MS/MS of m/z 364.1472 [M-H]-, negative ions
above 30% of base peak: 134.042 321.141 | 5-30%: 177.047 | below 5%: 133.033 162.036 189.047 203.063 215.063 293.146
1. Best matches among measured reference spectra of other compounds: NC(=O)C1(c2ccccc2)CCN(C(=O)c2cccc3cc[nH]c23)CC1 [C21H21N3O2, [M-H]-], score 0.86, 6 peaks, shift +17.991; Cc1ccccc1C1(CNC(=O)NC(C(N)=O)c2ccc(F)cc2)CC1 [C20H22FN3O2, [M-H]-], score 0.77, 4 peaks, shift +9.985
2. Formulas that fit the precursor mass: C21H20FN3O2 (+1.4 ppm), C16H26F2NO4P (-6.2 ppm), C12H24ClN7O4 (-9.2 ppm); 74 CHNOPSFCl formulas within 10 ppm
3. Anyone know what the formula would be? C21H20FN3O2
4. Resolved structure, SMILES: NC(=O)C1(c2ccccc2)CCN(C(=O)c2cc3cc(F)ccc3[nH]2)CC1
5. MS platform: Bruker timsTOF Pro 2
6. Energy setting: 40 eV
7. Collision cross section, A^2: 187.0
